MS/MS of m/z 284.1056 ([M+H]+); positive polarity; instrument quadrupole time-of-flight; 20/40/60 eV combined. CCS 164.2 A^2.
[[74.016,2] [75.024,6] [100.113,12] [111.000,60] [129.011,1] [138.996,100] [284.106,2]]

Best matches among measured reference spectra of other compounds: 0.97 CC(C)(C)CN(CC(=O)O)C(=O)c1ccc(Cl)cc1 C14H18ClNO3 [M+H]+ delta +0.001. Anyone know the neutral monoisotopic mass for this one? 283.0975. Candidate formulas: C11H19ClFNO4 (-1.2 ppm), C10H19F2N3S2 (-1.8 ppm), C12H17N3O3S (-2.6 ppm), C14H18ClNO3 (+2.8 ppm), C12H15ClFN5 (-5.9 ppm); 31 CHNOPSFCl formulas within 10 ppm. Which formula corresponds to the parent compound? C14H18ClNO3. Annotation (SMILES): CC(C)(C)CN(CC(=O)O)C(=O)c1cccc(Cl)c1.
